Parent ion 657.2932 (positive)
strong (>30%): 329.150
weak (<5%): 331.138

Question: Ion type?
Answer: [2M+H]+
Question: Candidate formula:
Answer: C18H20N2O4
Question: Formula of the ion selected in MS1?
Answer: C36H41N4O8+
Question: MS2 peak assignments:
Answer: 329.150 C18H21N2O4+
Question: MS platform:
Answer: Bruker timsTOF Pro 2
Question: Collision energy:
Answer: 20 eV
Question: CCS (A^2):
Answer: 244.6
